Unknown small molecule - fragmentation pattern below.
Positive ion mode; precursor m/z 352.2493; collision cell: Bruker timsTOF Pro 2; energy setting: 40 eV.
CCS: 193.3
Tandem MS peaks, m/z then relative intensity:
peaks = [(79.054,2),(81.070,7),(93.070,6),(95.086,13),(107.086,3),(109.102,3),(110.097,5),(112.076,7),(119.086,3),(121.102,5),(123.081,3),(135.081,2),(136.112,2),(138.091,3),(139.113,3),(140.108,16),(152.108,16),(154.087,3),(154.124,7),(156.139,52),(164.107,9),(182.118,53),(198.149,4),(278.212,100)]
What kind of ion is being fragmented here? [M+H]+. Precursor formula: C20H34NO4+. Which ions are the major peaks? 278.212 C17H28NO2+, 182.118 C10H16NO2+, 164.107 C10H14NO+, 156.139 C9H18NO+, 154.124 C9H16NO+, 152.108 C9H14NO+, 140.108 C8H14NO+, 95.086 C7H11+. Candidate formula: C20H33NO4. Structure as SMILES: CCOC(=O)C1CCC(CC(=O)N2CCC3(CCOCC3)CC2)CC1.
